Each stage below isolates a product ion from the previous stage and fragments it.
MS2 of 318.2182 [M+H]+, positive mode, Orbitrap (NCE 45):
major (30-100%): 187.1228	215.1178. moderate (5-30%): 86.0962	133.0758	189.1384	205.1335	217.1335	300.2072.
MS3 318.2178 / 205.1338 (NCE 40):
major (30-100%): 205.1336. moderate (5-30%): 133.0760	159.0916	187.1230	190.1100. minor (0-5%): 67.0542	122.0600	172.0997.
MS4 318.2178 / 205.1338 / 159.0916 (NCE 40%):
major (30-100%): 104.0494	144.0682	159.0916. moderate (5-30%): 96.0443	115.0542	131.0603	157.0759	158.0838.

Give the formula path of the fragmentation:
C18H28N3O2+, minus C6H11NO gives C12H17N2O+, minus C2H6O gives C10H11N2+
1. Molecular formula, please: C18H27N3O2
2. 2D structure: C1CCCN(C(=O)C2CCN(c3cccc(C(C)O)n3)CC2)C1
